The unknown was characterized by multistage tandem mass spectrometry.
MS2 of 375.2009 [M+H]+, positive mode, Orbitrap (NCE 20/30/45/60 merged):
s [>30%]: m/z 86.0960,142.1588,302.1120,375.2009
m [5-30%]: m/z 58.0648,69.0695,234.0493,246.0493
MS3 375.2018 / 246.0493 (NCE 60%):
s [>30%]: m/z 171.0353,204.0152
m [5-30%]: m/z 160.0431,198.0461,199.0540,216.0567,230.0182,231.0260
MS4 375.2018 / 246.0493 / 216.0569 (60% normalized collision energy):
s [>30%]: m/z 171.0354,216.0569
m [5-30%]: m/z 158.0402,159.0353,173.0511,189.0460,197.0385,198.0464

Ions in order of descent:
C20H28FN4S+, minus C8H19N gives C12H9FN3S+
Molecular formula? C20H27FN4S. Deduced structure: CCN(CC)CCCC(C)Nc1c(C#N)c(SC)nc2ccc(F)cc12. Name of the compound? 4-))4-(Diethylamino)-1-methylbutyl(amino-6-fluoro-2-(methylsulfanyl)-3-quinolinecarbonitrile.
